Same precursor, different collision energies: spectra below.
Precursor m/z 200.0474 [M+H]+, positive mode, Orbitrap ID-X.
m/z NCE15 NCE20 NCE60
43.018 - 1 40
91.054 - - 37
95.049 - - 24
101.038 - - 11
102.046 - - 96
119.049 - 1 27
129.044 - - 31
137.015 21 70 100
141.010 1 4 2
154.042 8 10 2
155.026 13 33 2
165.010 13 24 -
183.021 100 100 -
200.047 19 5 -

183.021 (C9H8ClO2+) dominates at low energy and 137.015 (C8H6Cl+) at high energy.
1. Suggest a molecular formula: C9H10ClNO2
2. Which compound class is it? Carboxylic acids and derivatives
3. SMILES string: CC(N)(C(=O)O)c1ccccc1Cl
